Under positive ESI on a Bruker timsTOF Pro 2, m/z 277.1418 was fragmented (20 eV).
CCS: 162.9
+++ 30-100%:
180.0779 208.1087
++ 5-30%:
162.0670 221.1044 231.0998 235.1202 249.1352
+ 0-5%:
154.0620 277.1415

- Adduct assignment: [M+H]+
- Composition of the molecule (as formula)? C12H16N6O2
- Substructures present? ester; pyrimidine
- Can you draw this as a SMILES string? CCOC(=O)c1cnc(NCCn2ccnn2)nc1C
